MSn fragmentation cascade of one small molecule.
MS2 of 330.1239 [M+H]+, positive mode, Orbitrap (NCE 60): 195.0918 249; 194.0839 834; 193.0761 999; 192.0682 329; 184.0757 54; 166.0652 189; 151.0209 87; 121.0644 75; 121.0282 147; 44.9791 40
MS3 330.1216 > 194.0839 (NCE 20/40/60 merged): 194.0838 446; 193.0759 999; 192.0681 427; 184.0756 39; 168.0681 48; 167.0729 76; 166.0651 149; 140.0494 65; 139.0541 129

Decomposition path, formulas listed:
C20H16N3O2+ -(C7H6NO2)-> C13H10N2+
Formula	C20H15N3O2
Smiles	O=C(NNc1c2ccccc2nc2ccccc12)c1ccc(O)cc1
Name	N'-(acridin-9-yl)-4-hydroxybenzohydrazide
